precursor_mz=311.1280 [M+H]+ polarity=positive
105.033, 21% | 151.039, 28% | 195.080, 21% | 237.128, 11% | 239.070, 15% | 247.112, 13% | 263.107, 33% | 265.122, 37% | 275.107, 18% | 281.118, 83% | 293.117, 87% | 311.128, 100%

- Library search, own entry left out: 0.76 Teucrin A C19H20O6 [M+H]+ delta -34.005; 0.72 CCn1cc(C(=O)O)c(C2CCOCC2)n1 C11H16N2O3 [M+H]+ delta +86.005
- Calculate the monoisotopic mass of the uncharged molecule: 310.1205
- Elemental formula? C19H18O4
- Assigned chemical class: Benzenoids > Phenanthrenes and derivatives > Phenanthrols
- Does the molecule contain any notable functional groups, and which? ketone, phenol, alcohol, benzene ring
- Structural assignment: CC1Cc2ccc3c(c2C(O)C1)C(=O)c1cccc(O)c1C3O
- Instrument: Orbitrap ID-X
- Energy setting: merged NCE 20/30/60
